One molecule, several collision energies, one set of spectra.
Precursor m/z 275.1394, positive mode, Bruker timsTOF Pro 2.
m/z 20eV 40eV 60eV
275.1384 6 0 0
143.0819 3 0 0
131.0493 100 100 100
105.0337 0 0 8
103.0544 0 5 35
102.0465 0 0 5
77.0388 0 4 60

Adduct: [M+H]+
Formula: C15H18N2O3
Smiles: O=C(O)CN1CCN(Cc2cc3ccccc3o2)CC1
